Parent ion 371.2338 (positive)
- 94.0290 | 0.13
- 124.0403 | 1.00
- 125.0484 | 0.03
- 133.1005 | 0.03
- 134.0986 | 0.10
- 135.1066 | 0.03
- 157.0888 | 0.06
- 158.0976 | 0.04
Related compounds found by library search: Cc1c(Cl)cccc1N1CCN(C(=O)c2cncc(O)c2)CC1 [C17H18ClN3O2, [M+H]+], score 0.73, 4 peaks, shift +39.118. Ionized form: [M+H]+. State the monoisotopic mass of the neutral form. 370.2256. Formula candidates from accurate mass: C15H30N8OS (+0.5 ppm), C22H30N2O3 (+2.4 ppm), C20H29F3N2O (+9.0 ppm); 43 CHNOPSFCl formulas within 10 ppm. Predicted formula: C22H30N2O3. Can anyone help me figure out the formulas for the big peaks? 134.0986 C9H12N+; 124.0403 C6H6NO2+; 94.0290 C5H4NO+. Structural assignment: CC(C)Oc1ncccc1OCC(=O)Nc1c(C(C)C)cccc1C(C)C. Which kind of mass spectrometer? Bruker timsTOF Pro 2. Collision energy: 60 eV. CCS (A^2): 188.5.
